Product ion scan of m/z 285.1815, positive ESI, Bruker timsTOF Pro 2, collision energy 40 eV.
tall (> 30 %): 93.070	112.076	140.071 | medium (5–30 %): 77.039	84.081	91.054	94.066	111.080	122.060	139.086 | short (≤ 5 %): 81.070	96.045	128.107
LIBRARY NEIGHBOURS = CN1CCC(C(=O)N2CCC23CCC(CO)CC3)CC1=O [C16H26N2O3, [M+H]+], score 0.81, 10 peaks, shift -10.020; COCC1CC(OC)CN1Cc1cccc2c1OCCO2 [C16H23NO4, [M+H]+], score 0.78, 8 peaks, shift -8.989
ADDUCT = [M+H]+
NEUTRAL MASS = 284.1736
FORMULA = C14H24N2O4
FRAGMENTS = 140.071 C7H10NO2+; 139.086 C7H11N2O+; 122.060 C7H8NO+; 112.076 C6H10NO+; 93.070 C7H9+; 91.054 C7H7+; 84.081 C5H10N+; 77.039 C6H5+
SMILES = CC(C)CC(CNC(=O)C1CCN(C)C(=O)C1)C(=O)O
NAME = 4-methyl-2-{[(1-methyl-2-oxopiperidin-4-yl)formamido]methyl}pentanoic acid
